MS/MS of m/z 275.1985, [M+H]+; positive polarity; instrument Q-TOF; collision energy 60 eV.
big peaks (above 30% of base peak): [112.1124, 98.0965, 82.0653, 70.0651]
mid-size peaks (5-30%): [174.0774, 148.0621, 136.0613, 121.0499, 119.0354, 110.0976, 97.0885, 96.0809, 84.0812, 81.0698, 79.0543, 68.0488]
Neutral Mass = 274.1906
Precursor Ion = C14H23N6+
Fragments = 112.1124 C7H14N+, 98.0965 C6H12N+, 84.0812 C5H10N+, 82.0653 C5H8N+, 70.0651 C4H8N+
Diagnostic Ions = 70.0651 = pyrrolinium (proline/pyrrolidine immonium)
Formula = C14H22N6
Rdbe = 7
Groups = tertiary amine, aniline nitrogen, pyrrolidine, imidazole, pyrimidine
Smiles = CCn1cnc2c(NCC3CCC(C)N3C)ncnc21
